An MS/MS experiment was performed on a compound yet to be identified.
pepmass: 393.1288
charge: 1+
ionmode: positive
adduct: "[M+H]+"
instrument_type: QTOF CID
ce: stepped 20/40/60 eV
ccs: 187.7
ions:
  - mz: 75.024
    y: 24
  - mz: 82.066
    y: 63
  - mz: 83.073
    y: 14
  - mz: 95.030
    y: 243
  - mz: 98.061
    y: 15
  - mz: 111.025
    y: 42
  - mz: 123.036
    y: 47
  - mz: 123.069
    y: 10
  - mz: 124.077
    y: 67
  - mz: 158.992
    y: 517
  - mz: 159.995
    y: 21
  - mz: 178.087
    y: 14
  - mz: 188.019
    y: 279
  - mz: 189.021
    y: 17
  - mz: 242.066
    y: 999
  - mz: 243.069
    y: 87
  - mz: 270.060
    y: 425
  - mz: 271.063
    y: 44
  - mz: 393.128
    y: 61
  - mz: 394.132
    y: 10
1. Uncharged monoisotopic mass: 392.1206
2. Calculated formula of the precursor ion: C19H22FN2O4S+
3. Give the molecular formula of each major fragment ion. 270.060 C12H13FNO3S+; 242.066 C11H13FNO2S+; 158.992 C6H4FO2S+
4. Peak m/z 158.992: C6H4FO2S+
5. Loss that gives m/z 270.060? C7H9NO
6. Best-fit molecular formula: C19H21FN2O4S
7. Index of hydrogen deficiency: 10
8. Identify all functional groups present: amide; methoxy; sulfonamide; benzene ring; piperidine; aryl fluoride
9. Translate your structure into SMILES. N(C(=O)C1CCN(S(=O)(=O)c2ccccc2F)CC1)c1cccc(OC)c1
